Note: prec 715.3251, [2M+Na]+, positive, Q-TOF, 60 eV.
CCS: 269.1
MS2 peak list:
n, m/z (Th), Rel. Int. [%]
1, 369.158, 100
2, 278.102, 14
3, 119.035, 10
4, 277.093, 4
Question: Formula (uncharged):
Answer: C22H22N2O2
Question: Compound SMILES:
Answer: c1(CC2c3ccccc3CCN2C(=O)CC(=O)NCC#C)ccccc1
